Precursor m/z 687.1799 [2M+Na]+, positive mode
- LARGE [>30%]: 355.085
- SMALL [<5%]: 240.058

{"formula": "C15H16N4O3S", "rdbe": "10", "instrument": "Bruker timsTOF Pro 2", "collision_energy": "40 eV", "ccs": "238.7"}
